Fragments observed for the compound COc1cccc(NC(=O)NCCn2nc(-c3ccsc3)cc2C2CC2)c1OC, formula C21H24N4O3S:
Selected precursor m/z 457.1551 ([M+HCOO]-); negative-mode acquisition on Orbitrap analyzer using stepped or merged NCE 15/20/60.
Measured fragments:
[
[44.998,581]
[122.024,342]
[137.048,1000]
[152.071,696] (C8H10NO2-)
[189.049,423] (C10H9N2S-)
[221.092,82] (C11H13N2O3-)
[411.149,818] (C21H23N4O3S-)
]
